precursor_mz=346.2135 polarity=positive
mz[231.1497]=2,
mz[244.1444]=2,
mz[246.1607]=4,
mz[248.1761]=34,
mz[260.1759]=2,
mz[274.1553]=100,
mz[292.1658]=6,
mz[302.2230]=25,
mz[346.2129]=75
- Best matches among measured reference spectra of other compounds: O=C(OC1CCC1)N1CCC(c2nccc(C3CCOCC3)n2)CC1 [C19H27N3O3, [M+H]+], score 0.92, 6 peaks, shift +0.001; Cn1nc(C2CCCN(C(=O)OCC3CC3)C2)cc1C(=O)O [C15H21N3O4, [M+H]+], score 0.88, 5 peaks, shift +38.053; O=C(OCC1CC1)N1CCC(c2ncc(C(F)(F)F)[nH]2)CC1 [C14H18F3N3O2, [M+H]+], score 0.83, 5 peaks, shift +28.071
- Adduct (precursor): [M+H]+
- Which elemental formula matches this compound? C19H27N3O3
- Which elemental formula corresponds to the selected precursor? C19H28N3O3+
- Peak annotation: 302.2230 C18H28N3O+; 274.1553 C15H20N3O2+; 248.1761 C14H22N3O+
- Suggested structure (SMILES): O=C(OCC1CC1)N1CCC(c2nccc(C3CCOCC3)n2)CC1
- Which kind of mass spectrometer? Bruker timsTOF Pro 2
- CE: 20 eV
- CCS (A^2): 182.4
